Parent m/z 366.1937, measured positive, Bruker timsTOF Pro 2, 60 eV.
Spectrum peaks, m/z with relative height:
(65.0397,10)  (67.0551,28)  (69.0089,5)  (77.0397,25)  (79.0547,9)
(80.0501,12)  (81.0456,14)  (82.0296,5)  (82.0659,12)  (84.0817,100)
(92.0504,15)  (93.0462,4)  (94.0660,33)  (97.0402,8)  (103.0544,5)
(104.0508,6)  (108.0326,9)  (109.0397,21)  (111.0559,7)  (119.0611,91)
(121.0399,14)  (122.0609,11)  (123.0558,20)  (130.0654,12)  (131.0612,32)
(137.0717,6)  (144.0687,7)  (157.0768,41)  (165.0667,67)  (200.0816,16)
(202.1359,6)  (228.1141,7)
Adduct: [M+H]+
Formula: C20H23N5O2
Smiles: O=C(Nc1noc2c1CCCC2)N1CCC(n2ncc3ccccc32)CC1
